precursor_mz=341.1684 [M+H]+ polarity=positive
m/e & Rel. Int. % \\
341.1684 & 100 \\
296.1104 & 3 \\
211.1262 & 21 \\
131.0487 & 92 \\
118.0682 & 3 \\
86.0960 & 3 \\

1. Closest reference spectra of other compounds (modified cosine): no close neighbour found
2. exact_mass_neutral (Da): 340.1609
3. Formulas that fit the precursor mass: C12H26ClFN6S (-0.3 ppm), C20H24N2OS (+0.6 ppm), C10H22F2N8OS (+1.7 ppm), C18H29O2PS (-4.3 ppm), C25H21F (-4.7 ppm); 22 CHNOPSFCl formulas within 5 ppm
4. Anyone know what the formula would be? C20H24N2OS
5. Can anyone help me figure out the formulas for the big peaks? 211.1262 C11H19N2S+; 131.0487 C9H7O+
6. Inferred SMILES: CN(C)CCCSc1ccccc1NC(=O)C=Cc1ccccc1
7. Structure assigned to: Cinanserin
8. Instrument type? Orbitrap ID-X
9. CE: NCE 20
